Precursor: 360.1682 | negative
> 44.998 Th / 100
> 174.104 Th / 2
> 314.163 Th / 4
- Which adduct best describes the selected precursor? [M+HCOO]-
- Neutral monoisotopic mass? 315.1695
- Formulas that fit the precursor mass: C16H21N5O2 (+1.5 ppm), C13H22FN5O3 (-2.1 ppm), C16H29NOS2 (+3.0 ppm), C13H25ClF3N3 (+3.4 ppm), C14H26N3O3P (-3.7 ppm); 11 CHNOPSFCl formulas within 5 ppm
- State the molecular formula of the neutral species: C16H21N5O2
- Which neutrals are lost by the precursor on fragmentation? CH2O2 (formic acid from the adduct) to 314.163
- Which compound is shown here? 1-{2-tert-butylimidazo[1,2-b]pyridazine-6-carbonyl}pyrrolidine-2-carboxamide
- Predicted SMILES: CC(C)(C)c1cn2nc(C(=O)N3CCCC3C(N)=O)ccc2n1
- Which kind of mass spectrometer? Orbitrap ID-X
- Which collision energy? NCE 20%
